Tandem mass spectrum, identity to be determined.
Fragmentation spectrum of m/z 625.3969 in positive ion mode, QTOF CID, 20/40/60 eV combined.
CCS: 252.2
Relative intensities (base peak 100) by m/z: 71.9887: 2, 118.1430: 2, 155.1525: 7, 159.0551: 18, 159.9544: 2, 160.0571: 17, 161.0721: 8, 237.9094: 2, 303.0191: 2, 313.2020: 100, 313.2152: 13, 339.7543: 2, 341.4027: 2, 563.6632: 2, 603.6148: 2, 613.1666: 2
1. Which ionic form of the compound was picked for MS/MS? [2M+H]+
2. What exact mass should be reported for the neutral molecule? 312.1950
3. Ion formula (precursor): C36H49N8O2+
4. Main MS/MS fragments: 313.2020 C18H25N4O+, 161.0721 C9H9N2O+, 159.0551 C9H7N2O+
5. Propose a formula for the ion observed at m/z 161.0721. C9H9N2O+
6. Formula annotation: C18H24N4O
7. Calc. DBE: 9
8. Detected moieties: amide; secondary amine; pyridine; piperidine; pyrrolidine; pyrazole
9. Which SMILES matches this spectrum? O=C(Cc1cnn2ccccc12)N1CCCC(C2CCCN2)C1
